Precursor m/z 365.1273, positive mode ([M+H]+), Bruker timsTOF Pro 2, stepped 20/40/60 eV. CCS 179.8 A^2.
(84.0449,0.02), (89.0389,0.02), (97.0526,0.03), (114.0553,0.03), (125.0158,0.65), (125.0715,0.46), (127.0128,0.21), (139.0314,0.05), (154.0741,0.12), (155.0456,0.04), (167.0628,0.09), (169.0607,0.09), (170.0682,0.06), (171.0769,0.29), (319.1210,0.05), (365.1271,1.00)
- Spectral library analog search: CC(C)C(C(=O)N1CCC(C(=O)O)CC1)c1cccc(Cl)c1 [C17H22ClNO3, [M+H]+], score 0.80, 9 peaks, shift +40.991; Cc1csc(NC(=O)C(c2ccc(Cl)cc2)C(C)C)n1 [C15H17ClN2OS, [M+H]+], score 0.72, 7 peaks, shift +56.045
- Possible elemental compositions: C16H20N4O4S (-1.4 ppm), C18H21ClN2O4 (+2.9 ppm), C14H25N2O5PS (-5.9 ppm); 111 CHNOPSFCl formulas within 10 ppm
- Molecular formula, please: C18H21ClN2O4
- Precursor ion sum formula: C18H22ClN2O4+
- Annotated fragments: 319.1210 C17H20ClN2O2+; 171.0769 C7H11N2O3+; 170.0682 C7H10N2O3+; 167.0628 C10H12Cl+; 154.0741 C7H10N2O2+; 139.0314 C8H8Cl+; 125.0715 C6H9N2O+; 125.0158 C7H6Cl+
- Elucidated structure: CC(C)C(C(=O)OCc1cc(=O)n(C)c(=O)n1C)c1ccc(Cl)cc1
